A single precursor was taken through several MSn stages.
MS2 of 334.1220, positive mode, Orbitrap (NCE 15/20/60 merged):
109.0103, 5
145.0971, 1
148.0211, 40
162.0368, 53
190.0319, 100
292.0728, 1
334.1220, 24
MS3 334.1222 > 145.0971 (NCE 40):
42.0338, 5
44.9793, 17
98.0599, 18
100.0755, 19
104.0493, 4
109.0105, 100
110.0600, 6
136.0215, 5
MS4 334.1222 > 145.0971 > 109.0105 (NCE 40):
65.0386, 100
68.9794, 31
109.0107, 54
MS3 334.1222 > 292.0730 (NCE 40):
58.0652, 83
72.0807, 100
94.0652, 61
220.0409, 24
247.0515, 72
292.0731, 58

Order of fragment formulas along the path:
C16H20N3O3S+ -(C10H7NOS)-> C6H13N2O2+
{"adduct": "[M+H]+", "formula": "C16H19N3O3S", "smiles": "NC(=O)C1(O)CCN(C(=O)CCc2nc3ccccc3s2)CC1"}
